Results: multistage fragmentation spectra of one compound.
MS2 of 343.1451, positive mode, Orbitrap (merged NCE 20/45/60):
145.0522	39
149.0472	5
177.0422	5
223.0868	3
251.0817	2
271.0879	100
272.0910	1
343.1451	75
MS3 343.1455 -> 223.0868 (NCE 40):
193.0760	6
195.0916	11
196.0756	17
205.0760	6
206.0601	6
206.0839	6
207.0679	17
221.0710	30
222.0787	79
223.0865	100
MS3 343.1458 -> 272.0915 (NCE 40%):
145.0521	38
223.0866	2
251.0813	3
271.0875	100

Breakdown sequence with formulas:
C19H20FN2O3+ -(C5H9FO2)-> C14H11N2O+
{"adduct": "[M+H]+", "formula": "C19H19FN2O3", "smiles": "CC(C)(O)COc1ccc2c(Oc3ccc(N)cc3F)ccnc2c1", "name": "1-((4-(4-amino-2-fluorophenoxy)quinolin-7-yl)oxy)-2-methylpropan-2-ol"}
